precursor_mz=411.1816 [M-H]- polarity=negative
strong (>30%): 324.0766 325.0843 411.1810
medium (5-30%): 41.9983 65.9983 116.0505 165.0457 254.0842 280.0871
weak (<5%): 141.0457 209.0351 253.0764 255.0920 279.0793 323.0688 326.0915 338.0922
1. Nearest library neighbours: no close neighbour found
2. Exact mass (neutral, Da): 412.1899
3. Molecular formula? C25H24N4O2
4. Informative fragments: 41.9983 = cyanate
5. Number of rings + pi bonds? 16
6. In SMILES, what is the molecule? CN(C)CCCn1cc(C2=C(c3c[nH]c4ccccc34)C(=O)NC2=O)c2ccccc21
7. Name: bisindolylmaleimide i
8. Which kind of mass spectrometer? Orbitrap ID-X, MSn scans merged into one pseudo-MS2
9. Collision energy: merged NCE 20/40/45/60
